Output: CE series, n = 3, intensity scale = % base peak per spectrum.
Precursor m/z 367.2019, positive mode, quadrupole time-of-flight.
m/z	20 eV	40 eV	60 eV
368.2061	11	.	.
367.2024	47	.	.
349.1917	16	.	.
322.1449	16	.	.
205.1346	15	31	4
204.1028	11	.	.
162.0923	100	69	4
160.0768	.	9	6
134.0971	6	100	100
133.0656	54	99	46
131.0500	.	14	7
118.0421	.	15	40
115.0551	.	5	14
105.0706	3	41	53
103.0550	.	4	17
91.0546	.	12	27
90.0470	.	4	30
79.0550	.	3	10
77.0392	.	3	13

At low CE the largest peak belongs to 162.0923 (C10H12NO+); by high CE, 134.0971 (C9H12N+) is largest.
Question: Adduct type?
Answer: [M+H]+
Question: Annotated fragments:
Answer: 349.1917 C22H25N2O2+, 322.1449 C20H20NO3+, 205.1346 C12H17N2O+, 204.1028 C12H14NO2+, 162.0923 C10H12NO+, 134.0971 C9H12N+, 133.0656 C9H9O+, 131.0500 C9H7O+
Question: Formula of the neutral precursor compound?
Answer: C22H26N2O3
Question: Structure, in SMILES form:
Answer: CCN(Cc1ccc(C(=O)N(C)C)cc1)C(=O)C1OCCc2ccccc21
